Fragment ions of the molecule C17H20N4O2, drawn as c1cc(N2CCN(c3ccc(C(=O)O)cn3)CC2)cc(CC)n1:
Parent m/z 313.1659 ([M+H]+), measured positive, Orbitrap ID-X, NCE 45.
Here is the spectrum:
191.081 999
149.107 224
121.088 86
163.087 47
313.166 37
140.034 33
134.084 22
